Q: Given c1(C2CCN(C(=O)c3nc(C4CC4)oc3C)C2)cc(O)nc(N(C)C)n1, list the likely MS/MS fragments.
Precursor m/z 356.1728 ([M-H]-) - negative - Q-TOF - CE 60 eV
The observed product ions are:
# HIGH [>30%]
164.0823 [C8H10N3O-] 207.1230
# MID [5-30%]
121.0410 [C6H5N2O-] 151.0741 178.0986 [C9H12N3O-]
# LOW [<5%]
151.0700 162.0676 [C8H8N3O-] 164.1135 189.0770 [C9H9N4O-] 205.1092 [C10H13N4O-] 208.1312
CCS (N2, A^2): 197.9
